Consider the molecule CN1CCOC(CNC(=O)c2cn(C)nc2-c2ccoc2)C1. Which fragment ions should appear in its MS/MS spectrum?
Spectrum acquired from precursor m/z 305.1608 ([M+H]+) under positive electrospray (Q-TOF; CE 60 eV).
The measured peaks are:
m/z (Th)   INTENSITY
=====================
78.0347    0.05
92.0499    0.16
106.0292   0.09
118.0534   0.03
119.0609   0.22
134.0244   0.06
147.0561   1.00
175.0513   0.36
CCS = 171.2
